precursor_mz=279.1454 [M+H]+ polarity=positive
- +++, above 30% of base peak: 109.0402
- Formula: C13H18N4O3
- Does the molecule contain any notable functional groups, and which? amide, imide, pyrazole
- SMILES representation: CCCN(C(=O)c1cnn(C)c1)C1CC(=O)N(C)C1=O
- Which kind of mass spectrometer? Bruker timsTOF Pro 2
- Which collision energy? 20/40/60 eV combined
- Collision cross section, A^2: 228.4
